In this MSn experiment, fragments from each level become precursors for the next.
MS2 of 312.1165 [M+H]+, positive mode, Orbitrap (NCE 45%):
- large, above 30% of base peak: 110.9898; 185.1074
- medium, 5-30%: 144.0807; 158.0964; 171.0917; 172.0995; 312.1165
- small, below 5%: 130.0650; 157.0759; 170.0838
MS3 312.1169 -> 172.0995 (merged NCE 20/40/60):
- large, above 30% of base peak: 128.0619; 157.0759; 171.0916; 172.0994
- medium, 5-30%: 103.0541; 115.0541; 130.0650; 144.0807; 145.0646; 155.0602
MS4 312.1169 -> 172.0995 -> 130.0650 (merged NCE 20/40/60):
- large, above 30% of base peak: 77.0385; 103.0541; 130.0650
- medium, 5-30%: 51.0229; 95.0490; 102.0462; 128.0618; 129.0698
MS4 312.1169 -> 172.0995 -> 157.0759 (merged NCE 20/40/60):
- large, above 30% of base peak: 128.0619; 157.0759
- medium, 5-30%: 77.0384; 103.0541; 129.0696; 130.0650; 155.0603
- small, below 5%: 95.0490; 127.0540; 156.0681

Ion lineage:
C17H18N3OS+ -(C6H6NOS)-> C11H12N2+ -(C2H4N)-> C9H8N+
C17H18N3OS+ -(C6H6NOS)-> C11H12N2+ -(CH3)-> C10H9N2+
formula	C17H17N3OS
smiles	Cn1nccc1-c1ccc(CCNC(=O)c2ccsc2)cc1
name	N-{2-[4-(1-methyl-1H-pyrazol-5-yl)phenyl]ethyl}thiophene-3-carboxamide
